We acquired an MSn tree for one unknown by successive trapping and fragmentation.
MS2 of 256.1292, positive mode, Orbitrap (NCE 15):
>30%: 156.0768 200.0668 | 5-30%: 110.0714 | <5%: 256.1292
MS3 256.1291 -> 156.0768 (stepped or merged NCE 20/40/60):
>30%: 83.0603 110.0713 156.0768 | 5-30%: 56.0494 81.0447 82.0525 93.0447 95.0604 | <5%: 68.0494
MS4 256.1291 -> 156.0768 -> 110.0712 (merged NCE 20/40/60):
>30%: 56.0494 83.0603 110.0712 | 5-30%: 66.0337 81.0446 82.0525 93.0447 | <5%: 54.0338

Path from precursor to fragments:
C11H18N3O4+ -(C5H8O2)-> C6H10N3O2+ -(CH2O2)-> C5H8N3+
{"adduct": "[M+H]+", "formula": "C11H17N3O4", "name": "Boc-His-OH", "smiles": "CC(C)(C)OC(=O)NC(Cc1cnc[nH]1)C(=O)O"}
